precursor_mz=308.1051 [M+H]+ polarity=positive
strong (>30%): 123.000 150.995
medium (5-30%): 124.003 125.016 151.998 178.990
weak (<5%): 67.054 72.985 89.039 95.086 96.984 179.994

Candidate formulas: C16H18ClNO3 (+1.0 ppm), C15H10FN7 (-1.1 ppm), C11H18ClF4NO2 (+5.2 ppm), C11H18FN3O4S (-7.8 ppm); 48 CHNOPSFCl formulas within 10 ppm
Neutral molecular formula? C16H18ClNO3
Ion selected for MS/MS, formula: C16H19ClNO3+
Report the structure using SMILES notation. OCC1(CCNC(=O)c2ccc(Cl)c3occc23)CCC1
Which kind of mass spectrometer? Bruker timsTOF Pro 2
Which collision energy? 60 eV
CCS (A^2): 248.6
